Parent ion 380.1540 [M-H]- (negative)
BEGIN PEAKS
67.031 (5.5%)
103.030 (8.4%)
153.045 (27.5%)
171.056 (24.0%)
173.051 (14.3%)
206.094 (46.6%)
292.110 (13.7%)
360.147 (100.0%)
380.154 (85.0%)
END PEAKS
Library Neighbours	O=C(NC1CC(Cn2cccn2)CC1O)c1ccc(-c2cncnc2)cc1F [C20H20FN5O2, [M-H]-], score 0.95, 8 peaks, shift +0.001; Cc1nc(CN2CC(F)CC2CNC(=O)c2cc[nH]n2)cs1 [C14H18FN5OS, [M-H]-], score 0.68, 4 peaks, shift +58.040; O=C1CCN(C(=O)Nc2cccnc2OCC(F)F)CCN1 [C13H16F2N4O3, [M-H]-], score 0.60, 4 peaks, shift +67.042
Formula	C20H20FN5O2
Fragments	360.147 C20H18N5O2-, 206.094 C10H12N3O2-, 173.051 C10H6FN2-, 171.056 C10H7N2O-, 153.045 C10H5N2-
Name	rac-2-fluoro-N-[(1R,2R)-2-hydroxy-4-[(1H-imidazol-1-yl)methyl]cyclopentyl]-4-(pyrimidin-5-yl)benzamide
Smiles	O=C(NC1CC(Cn2ccnc2)CC1O)c1ccc(-c2cncnc2)cc1F
Instrument	Bruker timsTOF Pro 2
Collision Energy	stepped 20/40/60 eV
Ccs	208.6
